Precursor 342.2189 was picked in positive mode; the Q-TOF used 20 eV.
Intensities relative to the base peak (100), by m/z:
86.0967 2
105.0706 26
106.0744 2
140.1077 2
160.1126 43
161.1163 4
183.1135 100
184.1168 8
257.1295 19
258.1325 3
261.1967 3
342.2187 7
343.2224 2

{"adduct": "[M+H]+", "formula": "C20H27N3O2", "name": "3-[(4-methylphenyl)methyl]-1-[3-oxo-3-(piperidin-1-yl)propyl]-3-(prop-2-yn-1-yl)urea", "smiles": "C#CCN(Cc1ccc(C)cc1)C(=O)NCCC(=O)N1CCCCC1"}
